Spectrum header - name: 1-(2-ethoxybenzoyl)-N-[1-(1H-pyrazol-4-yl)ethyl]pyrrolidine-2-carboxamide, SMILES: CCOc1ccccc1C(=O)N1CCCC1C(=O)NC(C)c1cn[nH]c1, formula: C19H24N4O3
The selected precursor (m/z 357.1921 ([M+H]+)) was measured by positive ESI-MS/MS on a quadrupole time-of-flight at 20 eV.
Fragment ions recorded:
(149.060,100) (246.115,87) (218.119,37) (263.139,25) (95.061,10) (219.118,8) (95.057,5) (247.109,2)
